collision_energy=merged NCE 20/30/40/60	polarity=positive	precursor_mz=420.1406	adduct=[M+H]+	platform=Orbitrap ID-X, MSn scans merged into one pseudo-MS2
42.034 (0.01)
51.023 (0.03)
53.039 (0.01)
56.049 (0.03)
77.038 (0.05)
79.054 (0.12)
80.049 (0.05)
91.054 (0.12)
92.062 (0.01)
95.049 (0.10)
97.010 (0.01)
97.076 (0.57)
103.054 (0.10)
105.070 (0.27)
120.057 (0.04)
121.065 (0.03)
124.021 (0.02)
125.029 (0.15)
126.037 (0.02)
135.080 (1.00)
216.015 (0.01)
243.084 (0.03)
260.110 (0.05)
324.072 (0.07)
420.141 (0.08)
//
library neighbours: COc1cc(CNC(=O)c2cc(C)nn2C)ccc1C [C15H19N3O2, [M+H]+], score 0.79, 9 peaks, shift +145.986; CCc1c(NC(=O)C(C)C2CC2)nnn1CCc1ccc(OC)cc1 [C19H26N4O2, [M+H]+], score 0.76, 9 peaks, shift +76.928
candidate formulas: C19H27ClFNO4S (0.0 ppm), C20H25N3O3S2 (-1.0 ppm), C20H17N7O4 (-2.1 ppm), C14H21F4N3O7 (+4.2 ppm), C9H19F6N7O5 (-4.4 ppm); 88 CHNOPSFCl formulas within 5 ppm
formula: C20H25N3O3S2
fragments: 135.080 C9H11O+, 105.070 C8H9+, 97.076 C5H9N2+
diagnostic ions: 121.065 = methoxybenzyl, 91.054 = benzyl/tropylium, 77.038 = phenyl
groups: methoxy, sulfonamide, benzene ring, thiophene, pyrazole
smiles: s1ccc(C(CNS(=O)(=O)CCc2ccc(OC)cc2)n2nc(C)cc2C)c1
